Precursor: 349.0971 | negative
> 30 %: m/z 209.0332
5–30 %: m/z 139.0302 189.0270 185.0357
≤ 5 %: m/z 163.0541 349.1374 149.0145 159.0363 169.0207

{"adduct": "[M-H]-", "candidate_formulas": "C15H18N4O4S (-1.4 ppm), C8H15F5N8S (-4.8 ppm), C9H23ClN4O6S (+4.8 ppm), C15H15FN4O5 (+4.9 ppm); 54 CHNOPSFCl formulas within 5 ppm", "formula": "C15H18N4O4S", "groups": "amide, sulfonamide, benzene ring, piperazine", "smiles": "C1CN(C(=O)Cn2c(=O)cnc3ccccc32)CCN1S(C)(=O)=O", "instrument": "Orbitrap ID-X, MSn scans merged into one pseudo-MS2", "collision_energy": "merged NCE 20/30/40/60"}
